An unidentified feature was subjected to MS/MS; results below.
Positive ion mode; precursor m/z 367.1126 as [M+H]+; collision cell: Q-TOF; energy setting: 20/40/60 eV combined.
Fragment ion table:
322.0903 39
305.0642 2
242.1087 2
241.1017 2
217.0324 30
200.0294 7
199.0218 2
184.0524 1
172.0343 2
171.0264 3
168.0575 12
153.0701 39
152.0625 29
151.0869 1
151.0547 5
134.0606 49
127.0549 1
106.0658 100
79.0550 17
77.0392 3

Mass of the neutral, [M+H]+ basis: 367.1126 - 1.0073 = 366.1053 Da
Taking C20H18N2O3S from the 127 candidates at 10 ppm (+4.1 ppm error, RDBE 13).
Consistent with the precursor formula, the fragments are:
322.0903 C19H16NO2S+, loss of formamide (or NH3 + CO) (CH3NO)
217.0324 C12H9O2S+, loss of C8H10N2O
153.0701 C12H9+, loss of C8H10N2O3S
134.0606 C8H8NO+, loss of C12H11NO2S
106.0658 C7H8N+, loss of C13H11NO3S
Pieces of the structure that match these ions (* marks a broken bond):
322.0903 *C(NS(=O)(=O)c1ccccc1-c1ccccc1)c1ccccc1
217.0324 *S(=O)(=O)c1ccccc1-c1ccccc1
153.0701 *c1ccccc1-c1ccccc1
134.0606 *C(C(N)=O)c1ccccc1
ID: NC(=O)C(NS(=O)(=O)c1ccccc1-c1ccccc1)c1ccccc1  FORMULA: C20H18N2O3S
